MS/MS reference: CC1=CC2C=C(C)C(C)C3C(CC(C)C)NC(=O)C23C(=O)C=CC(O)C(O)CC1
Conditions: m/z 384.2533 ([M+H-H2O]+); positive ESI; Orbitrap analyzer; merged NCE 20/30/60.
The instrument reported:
{96.044 : 35, 138.091 : 21, 166.086 : 14, 206.118 : 31, 314.175 : 21, 348.232 : 14, 366.243 : 25, 384.254 : 100}
